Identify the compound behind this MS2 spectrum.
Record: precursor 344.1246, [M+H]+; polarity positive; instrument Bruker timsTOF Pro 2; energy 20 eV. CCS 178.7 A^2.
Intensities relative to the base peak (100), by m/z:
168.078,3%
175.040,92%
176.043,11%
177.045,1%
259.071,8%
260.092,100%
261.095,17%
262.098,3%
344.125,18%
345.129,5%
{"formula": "C17H17N3O5", "smiles": "COc1cccc2cc(C(=O)N3CCOCC3c3nnc(C)o3)oc12"}
